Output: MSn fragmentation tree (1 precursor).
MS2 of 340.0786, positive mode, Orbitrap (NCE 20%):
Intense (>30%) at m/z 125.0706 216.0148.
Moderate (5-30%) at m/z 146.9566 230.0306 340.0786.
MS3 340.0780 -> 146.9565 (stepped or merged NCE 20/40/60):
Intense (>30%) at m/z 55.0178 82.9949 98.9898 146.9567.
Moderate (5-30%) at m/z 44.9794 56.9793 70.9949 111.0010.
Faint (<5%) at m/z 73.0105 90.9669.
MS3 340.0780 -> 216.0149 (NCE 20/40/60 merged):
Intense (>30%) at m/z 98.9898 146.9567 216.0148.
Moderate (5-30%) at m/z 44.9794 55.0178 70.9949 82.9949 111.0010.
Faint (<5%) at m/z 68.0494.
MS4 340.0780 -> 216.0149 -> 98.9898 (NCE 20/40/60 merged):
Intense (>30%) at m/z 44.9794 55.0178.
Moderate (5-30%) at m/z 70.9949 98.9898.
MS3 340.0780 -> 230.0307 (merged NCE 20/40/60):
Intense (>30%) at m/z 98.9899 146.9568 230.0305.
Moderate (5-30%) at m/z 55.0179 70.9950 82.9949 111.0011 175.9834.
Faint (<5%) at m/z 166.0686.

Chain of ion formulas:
C14H18N3O3S2+ -(C10H15N3O)-> C4H3O2S2+
C14H18N3O3S2+ -(C6H8N2O)-> C8H10NO2S2+
1. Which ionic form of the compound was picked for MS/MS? [M+H]+
2. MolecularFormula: C14H17N3O3S2
3. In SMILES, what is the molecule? c1(S(=O)(=O)N2CCC(Oc3nc(C)cc(C)n3)C2)cccs1
